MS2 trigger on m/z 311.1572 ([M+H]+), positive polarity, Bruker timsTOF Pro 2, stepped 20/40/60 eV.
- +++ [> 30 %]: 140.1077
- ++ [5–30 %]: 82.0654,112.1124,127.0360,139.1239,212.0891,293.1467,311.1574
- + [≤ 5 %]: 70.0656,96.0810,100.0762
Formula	C16H20F2N2O2
Smiles	C1CCC(=O)N(C(C)CNC(=O)Cc2cccc(F)c2F)C1
